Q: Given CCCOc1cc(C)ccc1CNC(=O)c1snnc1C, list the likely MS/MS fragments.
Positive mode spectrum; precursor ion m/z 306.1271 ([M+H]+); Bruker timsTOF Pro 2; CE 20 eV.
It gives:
(163.113, 100.0) C11H15O+;
(101.017, 27.8) C3H5N2S+;
(306.128, 22.7) C15H20N3O2S+;
(121.065, 18.7) C8H9O+;
(135.081, 9.0) C9H11O+;
(144.023, 2.6) C4H6N3OS+;
(105.070, 2.5) C8H9+
